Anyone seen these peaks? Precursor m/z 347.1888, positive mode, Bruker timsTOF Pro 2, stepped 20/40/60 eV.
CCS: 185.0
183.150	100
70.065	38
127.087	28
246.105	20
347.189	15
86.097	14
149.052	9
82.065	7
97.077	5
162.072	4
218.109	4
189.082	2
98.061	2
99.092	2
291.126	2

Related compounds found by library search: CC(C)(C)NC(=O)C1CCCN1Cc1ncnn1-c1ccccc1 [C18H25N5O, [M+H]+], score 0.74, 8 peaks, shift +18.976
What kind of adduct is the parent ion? [M+H]+
Based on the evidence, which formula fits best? C18H23FN4O2
Annotated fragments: 183.150 C10H19N2O+, 127.087 C6H11N2O+, 70.065 C4H8N+
Key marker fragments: 70.065 = pyrrolinium (proline/pyrrolidine immonium)
Structure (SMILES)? CC(C)(C)NC(=O)C1CCCN1Cc1nc(-c2ccccc2F)no1
